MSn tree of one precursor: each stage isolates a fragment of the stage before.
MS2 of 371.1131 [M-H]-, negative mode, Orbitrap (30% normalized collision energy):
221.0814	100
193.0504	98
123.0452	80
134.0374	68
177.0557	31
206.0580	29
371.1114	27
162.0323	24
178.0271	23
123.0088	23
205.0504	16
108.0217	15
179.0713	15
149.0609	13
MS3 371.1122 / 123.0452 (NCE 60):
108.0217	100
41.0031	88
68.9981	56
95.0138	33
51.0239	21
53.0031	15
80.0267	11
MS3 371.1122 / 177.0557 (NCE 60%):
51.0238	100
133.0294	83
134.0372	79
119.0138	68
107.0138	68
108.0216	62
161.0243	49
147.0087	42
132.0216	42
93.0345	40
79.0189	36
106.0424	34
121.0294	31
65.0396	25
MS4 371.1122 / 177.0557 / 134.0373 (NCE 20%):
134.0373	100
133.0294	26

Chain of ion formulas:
C20H19O7-, minus C13H12O5 gives C7H7O2-
C20H19O7-, minus C10H10O4 gives C10H9O3-, minus C2H3O gives C8H6O2-
1. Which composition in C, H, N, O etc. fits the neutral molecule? C20H20O7
2. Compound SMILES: COc1cc(C(=O)C2(C)OC2(C)C(=O)c2ccc(O)c(OC)c2)ccc1O
